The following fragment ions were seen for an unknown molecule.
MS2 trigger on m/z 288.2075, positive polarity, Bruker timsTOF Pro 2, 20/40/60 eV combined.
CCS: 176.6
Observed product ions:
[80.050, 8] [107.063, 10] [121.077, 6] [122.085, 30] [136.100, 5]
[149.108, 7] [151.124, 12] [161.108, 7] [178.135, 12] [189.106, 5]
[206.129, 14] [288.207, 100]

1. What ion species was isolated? [M+H]+
2. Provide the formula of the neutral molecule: C17H25N3O
3. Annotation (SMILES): CN(C)c1cc(C(=O)N(C2CCCCC2)C2CC2)ccn1
